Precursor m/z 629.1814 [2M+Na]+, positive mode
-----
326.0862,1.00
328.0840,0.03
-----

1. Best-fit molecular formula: C13H21NO3S2
2. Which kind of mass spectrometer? Bruker timsTOF Pro 2
3. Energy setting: 20 eV
4. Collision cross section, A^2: 245.3
